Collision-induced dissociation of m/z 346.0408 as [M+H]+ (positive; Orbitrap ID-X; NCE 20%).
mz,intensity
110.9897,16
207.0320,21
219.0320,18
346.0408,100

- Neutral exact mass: 345.0339
- Formulas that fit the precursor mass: C16H12ClN3O2S (-1.0 ppm), C9H11F4N5OS2 (-1.7 ppm), C11H15ClF2NO5P (-2.7 ppm), C9H3F4N9O2 (-3.1 ppm), C17H13ClNO3P (+4.0 ppm); 56 CHNOPSFCl formulas within 5 ppm
- Deduce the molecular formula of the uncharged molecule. C16H12ClN3O2S
- Can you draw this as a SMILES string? O=C(c1ccsc1)N1CCc2nc3ccc(Cl)cn3c(=O)c2C1
